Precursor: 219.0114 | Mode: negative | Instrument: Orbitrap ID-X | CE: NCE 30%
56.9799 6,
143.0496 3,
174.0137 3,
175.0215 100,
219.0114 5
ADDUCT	[M-H]-
FORMULA	C11H8O3S
FRAGMENTS	175.0215 C10H7OS-
SMILES	O=C(O)c1ccc(-c2ccc(O)cc2)s1
